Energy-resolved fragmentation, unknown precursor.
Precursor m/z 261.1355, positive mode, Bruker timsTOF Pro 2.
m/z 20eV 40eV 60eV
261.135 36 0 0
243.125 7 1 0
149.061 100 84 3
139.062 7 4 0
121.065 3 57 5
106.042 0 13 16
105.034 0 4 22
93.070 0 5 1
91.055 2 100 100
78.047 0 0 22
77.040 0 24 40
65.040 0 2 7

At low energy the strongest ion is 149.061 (C9H9O2+), but at high energy 91.055 (C7H7+) outgrows it.
Determine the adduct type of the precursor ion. [M+H]+. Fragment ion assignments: 149.061 C9H9O2+, 121.065 C8H9O+, 105.034 C7H5O+, 91.055 C7H7+, 78.047 C6H6+, 77.040 C6H5+. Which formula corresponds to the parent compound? C13H16N4O2. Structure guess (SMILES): COc1cc(C(=O)Nc2nc(C)nn2C)ccc1C.
